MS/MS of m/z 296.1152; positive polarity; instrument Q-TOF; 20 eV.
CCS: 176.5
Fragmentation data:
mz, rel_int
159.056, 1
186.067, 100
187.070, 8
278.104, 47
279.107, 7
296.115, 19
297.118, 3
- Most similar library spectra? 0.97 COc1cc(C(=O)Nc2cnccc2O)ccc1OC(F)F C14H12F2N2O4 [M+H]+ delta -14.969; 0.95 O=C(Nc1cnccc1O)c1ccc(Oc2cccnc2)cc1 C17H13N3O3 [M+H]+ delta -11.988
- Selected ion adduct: [M+H]+
- Neutral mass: 295.1069
- Possible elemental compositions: C7H15ClFN9O (+2.4 ppm), C15H13N5O2 (+3.4 ppm), C7H14F5N5O2 (+3.9 ppm), C11H18FNO7 (+4.0 ppm), C12H17ClF3N3 (+5.5 ppm); 29 CHNOPSFCl formulas within 10 ppm
- Which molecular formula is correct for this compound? C15H13N5O2
- RDB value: 12
- Identify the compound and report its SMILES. c1ncn(-c2ccc(C(=O)Nc3cnccc3O)cc2C)n1
